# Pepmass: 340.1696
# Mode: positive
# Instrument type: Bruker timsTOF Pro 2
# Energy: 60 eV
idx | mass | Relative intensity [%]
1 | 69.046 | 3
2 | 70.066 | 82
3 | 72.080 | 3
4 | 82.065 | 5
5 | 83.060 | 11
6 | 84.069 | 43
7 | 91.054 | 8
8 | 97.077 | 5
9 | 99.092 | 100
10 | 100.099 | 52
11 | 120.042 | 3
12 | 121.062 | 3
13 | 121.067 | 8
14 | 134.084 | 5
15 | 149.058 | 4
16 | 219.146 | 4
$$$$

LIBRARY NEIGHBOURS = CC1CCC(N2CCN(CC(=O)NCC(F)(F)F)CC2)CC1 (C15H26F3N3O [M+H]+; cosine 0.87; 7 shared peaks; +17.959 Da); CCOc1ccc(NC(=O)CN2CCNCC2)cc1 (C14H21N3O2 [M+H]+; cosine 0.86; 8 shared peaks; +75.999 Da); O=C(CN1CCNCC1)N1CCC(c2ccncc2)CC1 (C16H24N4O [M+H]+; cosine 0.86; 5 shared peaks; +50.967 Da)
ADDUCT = [M+H]+
NEUTRAL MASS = 339.1617
FORMULA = C16H25N3O3S
PRECURSOR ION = C16H26N3O3S+
FRAGMENTS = 100.099 C5H12N2+; 99.092 C5H11N2+; 70.066 C4H8N+
GROUPS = amide, tertiary amine, sulfonamide, benzene ring, piperazine
SMILES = CN1CCN(S(=O)(=O)c2cccc(NC(=O)C(C)(C)C)c2)CC1
NAME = 2,2-dimethyl-N-{3-[(4-methylpiperazin-1-yl)sulfonyl]phenyl}propanamide
